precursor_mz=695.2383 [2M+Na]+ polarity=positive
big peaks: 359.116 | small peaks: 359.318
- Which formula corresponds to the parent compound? C15H20N4O3S
- Instrument: Bruker timsTOF Pro 2
- Collision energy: 20 eV
- Collision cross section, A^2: 268.9
